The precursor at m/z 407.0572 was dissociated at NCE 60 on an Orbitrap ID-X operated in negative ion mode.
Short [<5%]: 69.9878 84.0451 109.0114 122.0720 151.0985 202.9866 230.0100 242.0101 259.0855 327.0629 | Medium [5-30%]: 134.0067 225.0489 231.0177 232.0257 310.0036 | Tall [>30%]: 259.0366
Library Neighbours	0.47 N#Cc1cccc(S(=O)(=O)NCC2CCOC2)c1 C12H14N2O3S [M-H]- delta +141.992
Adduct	[M-H]-
Formula	C18H20N2O3S3
Fragments	310.0036 C13H12NO2S3-, 232.0257 C12H10NS2-, 230.0100 C12H8NS2-, 134.0067 C7H4NS-, 84.0451 C4H6NO-
Smiles	CSc1ccccc1NS(=O)(=O)c1cc2c(s1)CCN(C(=O)C1CC1)C2
Name	5-CYCLOPROPANECARBONYL-N-[2-(METHYLSULFANYL)PHENYL]-4H,5H,6H,7H-THIENO[3,2-C]PYRIDINE-2-SULFONAMIDE
